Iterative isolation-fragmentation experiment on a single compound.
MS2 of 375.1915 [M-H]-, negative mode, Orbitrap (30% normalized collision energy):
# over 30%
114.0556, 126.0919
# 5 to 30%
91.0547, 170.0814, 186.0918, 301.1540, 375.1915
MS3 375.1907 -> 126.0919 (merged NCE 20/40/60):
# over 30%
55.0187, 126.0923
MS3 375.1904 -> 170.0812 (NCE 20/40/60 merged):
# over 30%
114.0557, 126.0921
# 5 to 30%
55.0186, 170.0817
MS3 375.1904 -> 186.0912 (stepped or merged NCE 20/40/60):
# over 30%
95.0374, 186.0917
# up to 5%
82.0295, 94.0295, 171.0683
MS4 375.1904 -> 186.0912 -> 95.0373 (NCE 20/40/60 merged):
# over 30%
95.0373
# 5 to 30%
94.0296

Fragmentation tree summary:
C20H27N2O5- -(C13H15NO4)-> C7H12NO-
C20H27N2O5- -(C12H15NO2)-> C8H12NO3-
C20H27N2O5- -(C8H15NO4)-> C12H12NO- -(C7H7)-> C5H5NO-
Suggest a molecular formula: C20H28N2O5. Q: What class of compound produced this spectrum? Carboxylic acids and derivatives / Amino acids, peptides, and analogues. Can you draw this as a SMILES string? CCOC(=O)C(CCc1ccccc1)NC(C)C(=O)N1CCCC1C(=O)O. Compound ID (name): enalapril.
